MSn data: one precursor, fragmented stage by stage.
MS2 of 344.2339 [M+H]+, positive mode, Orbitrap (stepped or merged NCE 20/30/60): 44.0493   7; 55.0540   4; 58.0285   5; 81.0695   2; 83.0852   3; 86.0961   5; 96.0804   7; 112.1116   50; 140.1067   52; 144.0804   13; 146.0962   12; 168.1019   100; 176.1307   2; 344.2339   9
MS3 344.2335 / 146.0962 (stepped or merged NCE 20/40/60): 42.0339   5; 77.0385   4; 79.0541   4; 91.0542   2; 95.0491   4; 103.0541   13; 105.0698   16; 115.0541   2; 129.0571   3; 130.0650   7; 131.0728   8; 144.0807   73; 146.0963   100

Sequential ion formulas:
C20H30N3O2+, minus C10H18N2O2 gives C10H12N+
Which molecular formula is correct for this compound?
C20H29N3O2
Translate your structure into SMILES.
c1cnccc1C1CCCCCN1C(=O)CN1CCCCCCC1=O
